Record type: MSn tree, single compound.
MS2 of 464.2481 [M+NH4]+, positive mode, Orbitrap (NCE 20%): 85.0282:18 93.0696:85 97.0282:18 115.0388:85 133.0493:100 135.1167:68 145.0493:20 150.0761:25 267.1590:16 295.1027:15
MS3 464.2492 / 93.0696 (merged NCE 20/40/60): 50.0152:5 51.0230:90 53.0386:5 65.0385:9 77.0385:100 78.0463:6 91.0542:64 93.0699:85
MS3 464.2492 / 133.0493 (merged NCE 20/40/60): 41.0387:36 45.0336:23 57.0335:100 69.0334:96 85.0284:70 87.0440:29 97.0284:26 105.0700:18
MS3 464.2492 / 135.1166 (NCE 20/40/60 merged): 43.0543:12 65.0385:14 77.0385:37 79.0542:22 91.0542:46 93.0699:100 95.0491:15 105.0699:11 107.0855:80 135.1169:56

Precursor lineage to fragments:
C21H38NO10+, minus C14H29NO10 gives C7H9+
C21H38NO10+, minus C16H29NO6 gives C5H9O4+
C21H38NO10+, minus C11H23NO10 gives C10H15+
{"formula": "C21H34O10", "class": "Terpene glycosides", "smiles": "CC1(C)C2CC=C(COC3OC(COC4OCC(O)(CO)C4O)C(O)C(O)C3O)C1C2"}
